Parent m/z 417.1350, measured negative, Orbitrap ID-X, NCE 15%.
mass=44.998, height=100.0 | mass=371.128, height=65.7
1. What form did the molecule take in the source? [M+HCOO]-
2. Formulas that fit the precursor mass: C16H21F5O4 (+2.1 ppm), C16H30ClFO2S2 (+2.2 ppm), C15H30FO3PS2 (+2.7 ppm), C16H24F4O3S (-3.8 ppm), C19H21ClN4O2 (+4.0 ppm); 50 CHNOPSFCl formulas within 5 ppm
3. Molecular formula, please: C19H21ClN4O2
4. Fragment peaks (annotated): 371.128 C19H20ClN4O2-
5. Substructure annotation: amide; aniline nitrogen; benzene ring; pyridine; piperidine; aryl chloride
6. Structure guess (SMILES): CNc1ccc(Cl)c(C(=O)NC2CCN(C(=O)c3ccncc3)CC2)c1
